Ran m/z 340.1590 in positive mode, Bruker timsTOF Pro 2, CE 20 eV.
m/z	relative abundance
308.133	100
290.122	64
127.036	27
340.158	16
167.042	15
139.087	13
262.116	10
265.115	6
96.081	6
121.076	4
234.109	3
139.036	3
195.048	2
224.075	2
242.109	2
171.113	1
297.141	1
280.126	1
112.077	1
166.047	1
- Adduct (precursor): [M+H]+
- Formula: C15H19F2N5O2
- Total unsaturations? 8
- Best-matching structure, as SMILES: COC1(CO)CCN(c2nnnn2Cc2cc(F)ccc2F)CC1
